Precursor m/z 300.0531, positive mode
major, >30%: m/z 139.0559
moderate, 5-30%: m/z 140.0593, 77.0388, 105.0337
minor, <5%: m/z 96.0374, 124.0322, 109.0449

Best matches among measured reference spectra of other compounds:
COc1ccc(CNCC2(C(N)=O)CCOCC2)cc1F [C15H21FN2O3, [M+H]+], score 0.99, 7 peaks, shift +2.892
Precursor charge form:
[M+H]+
Based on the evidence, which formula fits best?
C13H14FNO2S2
Major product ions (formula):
139.0559 C8H8FO+, 105.0337 C7H5O+, 96.0374 C6H5F+, 77.0388 C6H5+
Proposed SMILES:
COc1ccc(CS(=O)Cc2csc(C)n2)cc1F
Assigned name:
4-{[(3-fluoro-4-methoxyphenyl)methanesulfinyl]methyl}-2-methyl-1,3-thiazole
Instrument:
Bruker timsTOF Pro 2
Energy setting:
20/40/60 eV combined
CCS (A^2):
156.4
